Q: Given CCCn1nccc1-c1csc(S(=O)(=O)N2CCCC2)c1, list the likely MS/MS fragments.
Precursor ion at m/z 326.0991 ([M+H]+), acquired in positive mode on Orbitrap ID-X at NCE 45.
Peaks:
[41.039, 10] <C3H5+>; [43.054, 18] <C3H7+>; [68.049, 13] <C4H6N+>; [70.065, 95] <C4H8N+>; [134.027, 100] <C4H8NO2S+>; [149.017, 15] <C7H5N2S+>; [150.024, 34] <C7H6N2S+>; [151.032, 47] <C7H7N2S+>; [163.032, 82] <C8H7N2S+>; [164.040, 40] <C8H8N2S+>; [165.012, 16]; [191.064, 38] <C10H11N2S+>; [192.071, 69] <C10H12N2S+>; [193.079, 31] <C10H13N2S+>; [207.059, 10]; [212.979, 20] <C7H5N2O2S2+>; [220.090, 75]; [262.137, 79]; [284.052, 28] <C11H14N3O2S2+>; [326.099, 35] <C14H20N3O2S2+>
